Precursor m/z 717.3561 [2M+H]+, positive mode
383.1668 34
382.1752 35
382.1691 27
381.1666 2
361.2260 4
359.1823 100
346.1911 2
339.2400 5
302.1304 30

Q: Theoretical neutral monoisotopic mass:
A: 358.1753
Q: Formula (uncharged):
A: C17H22N6O3
Q: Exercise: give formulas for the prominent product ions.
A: 359.1823 C17H23N6O3+
Q: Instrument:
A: Bruker timsTOF Pro 2
Q: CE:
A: 20 eV
Q: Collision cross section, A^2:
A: 272.6
